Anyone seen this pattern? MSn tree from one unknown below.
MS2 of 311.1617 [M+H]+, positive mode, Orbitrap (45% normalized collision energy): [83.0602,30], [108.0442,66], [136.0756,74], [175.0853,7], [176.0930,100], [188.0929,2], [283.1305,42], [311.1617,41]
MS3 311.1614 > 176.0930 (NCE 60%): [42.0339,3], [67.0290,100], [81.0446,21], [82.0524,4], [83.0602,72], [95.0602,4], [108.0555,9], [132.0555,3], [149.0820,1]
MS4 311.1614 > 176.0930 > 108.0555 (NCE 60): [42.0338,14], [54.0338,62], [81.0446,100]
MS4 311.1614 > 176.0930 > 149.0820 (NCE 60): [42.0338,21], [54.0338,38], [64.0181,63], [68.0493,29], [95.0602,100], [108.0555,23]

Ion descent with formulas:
C16H19N6O+ -(C8H9NO)-> C8H10N5+ -(C3H4N2)-> C5H6N3+
C16H19N6O+ -(C8H9NO)-> C8H10N5+ -(CHN)-> C7H9N4+
Q: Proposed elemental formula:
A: C16H18N6O
Q: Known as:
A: N-[(6-ethoxypyridin-3-yl)methyl]-6-(2-methyl-1H-imidazol-1-yl)pyrimidin-4-amine
Q: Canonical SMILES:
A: CCOc1ccc(CNc2cc(-n3ccnc3C)ncn2)cn1
